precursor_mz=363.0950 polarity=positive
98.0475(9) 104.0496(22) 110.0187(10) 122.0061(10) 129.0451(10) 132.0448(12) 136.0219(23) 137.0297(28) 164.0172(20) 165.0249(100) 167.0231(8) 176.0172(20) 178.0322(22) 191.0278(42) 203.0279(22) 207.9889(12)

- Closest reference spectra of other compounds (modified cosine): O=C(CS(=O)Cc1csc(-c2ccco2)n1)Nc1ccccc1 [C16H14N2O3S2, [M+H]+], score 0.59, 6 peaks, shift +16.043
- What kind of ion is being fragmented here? [M+H]+
- Exact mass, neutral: 362.0871
- Candidate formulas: C16H18N4O2S2 (+1.7 ppm), C12H16ClFN6O4 (-7.8 ppm), C12H22Cl2F2N4S (-9.1 ppm); 132 CHNOPSFCl formulas within 10 ppm
- So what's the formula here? C16H18N4O2S2
- Substructures: thioether, thiophene, pyrimidine
- Proposed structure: CCCn1c(SCc2nnc(C)o2)nc2sc3c(c2c1=O)CCC3
- Which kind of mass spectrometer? Bruker timsTOF Pro 2
- Collision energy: 60 eV
- CCS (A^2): 182.8
